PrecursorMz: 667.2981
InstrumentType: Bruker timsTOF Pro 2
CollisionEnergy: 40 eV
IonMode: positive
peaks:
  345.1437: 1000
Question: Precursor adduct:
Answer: [2M+Na]+
Question: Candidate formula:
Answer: C17H18N6O
